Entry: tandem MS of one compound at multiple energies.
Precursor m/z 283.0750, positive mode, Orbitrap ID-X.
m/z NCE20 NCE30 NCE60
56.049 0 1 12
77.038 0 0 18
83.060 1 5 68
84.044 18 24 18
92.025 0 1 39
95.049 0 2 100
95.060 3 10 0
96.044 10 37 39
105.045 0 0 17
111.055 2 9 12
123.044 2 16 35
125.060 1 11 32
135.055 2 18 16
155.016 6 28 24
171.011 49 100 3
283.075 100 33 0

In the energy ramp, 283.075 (C12H15N2O4S+) starts as the base peak and 95.049 (C6H7O+) ends as it.
Adduct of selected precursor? [M+H]+. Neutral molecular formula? C12H14N2O4S. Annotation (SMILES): COc1ccc(S(=O)(=O)NCc2ocnc2C)cc1.
